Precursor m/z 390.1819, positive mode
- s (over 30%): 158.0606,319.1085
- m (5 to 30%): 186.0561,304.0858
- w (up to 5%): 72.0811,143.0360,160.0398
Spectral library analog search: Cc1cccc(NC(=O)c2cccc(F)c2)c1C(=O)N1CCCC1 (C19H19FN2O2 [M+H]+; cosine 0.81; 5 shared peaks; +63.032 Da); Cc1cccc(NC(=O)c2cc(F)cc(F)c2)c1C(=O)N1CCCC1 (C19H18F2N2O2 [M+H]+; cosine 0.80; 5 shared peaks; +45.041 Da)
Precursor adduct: [M+H]+
Formulas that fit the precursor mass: C23H23N3O3 (+1.8 ppm), C12H26ClF2N7O3 (-1.9 ppm), C15H33ClNO6P (+3.1 ppm), C14H28N7O2PS (-4.3 ppm), C12H31N5O5S2 (-5.2 ppm); 93 CHNOPSFCl formulas within 10 ppm
Assigned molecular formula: C23H23N3O3
Which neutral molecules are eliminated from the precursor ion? C4H9N (pyrrolidine) to 319.1085
Identified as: 1-methoxy-N-[3-methyl-2-(pyrrolidine-1-carbonyl)phenyl]isoquinoline-3-carboxamide
Identify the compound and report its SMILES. c1(OC)nc(C(=O)Nc2cccc(C)c2C(=O)N2CCCC2)cc2ccccc12
Instrument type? Bruker timsTOF Pro 2
Which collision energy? 40 eV
Collision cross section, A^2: 195.5
